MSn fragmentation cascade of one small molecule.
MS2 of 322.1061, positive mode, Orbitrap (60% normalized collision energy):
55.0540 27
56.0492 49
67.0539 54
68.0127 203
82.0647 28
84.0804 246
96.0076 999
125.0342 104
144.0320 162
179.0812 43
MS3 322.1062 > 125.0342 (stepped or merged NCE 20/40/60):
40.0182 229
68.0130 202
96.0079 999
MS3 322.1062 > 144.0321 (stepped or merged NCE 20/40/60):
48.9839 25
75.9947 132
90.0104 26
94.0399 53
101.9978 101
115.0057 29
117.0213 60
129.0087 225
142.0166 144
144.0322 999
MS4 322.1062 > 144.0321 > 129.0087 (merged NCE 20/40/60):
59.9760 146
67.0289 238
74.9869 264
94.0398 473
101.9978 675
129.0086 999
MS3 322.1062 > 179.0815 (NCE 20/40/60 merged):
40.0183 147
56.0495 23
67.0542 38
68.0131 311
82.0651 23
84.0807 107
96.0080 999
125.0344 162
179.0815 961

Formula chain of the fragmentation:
C14H17ClN5O2+ -(C9H12ClN3)-> C5H5N2O2+
C14H17ClN5O2+ -(C9H10N2O2)-> C5H7ClN3+ -(CH3)-> C4H4ClN3+
C14H17ClN5O2+ -(C5H6ClN3)-> C9H11N2O2+
1. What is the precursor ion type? [M+H]+
2. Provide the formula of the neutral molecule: C14H16ClN5O2
3. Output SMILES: C1(N(C)c2ncc(Cl)cn2)CCN(C(=O)c2ccno2)CC1
